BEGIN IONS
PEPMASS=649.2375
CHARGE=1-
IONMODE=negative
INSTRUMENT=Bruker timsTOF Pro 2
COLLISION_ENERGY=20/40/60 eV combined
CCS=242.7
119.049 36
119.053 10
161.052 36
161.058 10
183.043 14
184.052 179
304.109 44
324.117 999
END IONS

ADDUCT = [2M-H]-
FORMULA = C18H16FN3O2
NAME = 3-(2-fluorophenyl)-N-[1-(3-hydroxyphenyl)ethyl]-1H-pyrazole-4-carboxamide
SMILES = CC(NC(=O)c1c[nH]nc1-c1ccccc1F)c1cccc(O)c1
